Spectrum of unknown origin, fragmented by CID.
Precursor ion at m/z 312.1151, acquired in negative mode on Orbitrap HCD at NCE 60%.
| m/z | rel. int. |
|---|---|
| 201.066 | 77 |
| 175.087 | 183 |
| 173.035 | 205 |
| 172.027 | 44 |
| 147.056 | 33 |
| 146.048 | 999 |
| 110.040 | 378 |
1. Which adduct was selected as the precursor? [M-H]-
2. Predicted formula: C17H16FN3O2
3. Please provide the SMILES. CCN1C(=O)Cc2cc(NC(=O)Nc3ccc(F)cc3)ccc21
